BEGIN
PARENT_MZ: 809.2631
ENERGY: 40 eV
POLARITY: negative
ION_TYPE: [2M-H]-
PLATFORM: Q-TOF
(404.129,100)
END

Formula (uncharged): C19H23N3O5S
Double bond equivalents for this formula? 10
Give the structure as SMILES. C(=O)(NCc1cccc(S(=O)(=O)NC(C)C)c1)NCc1ccc2c(c1)OCO2
Putative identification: 3-[(1,3-dioxaindan-5-yl)methyl]-1-({3-[(propan-2-yl)sulfamoyl]phenyl}methyl)urea
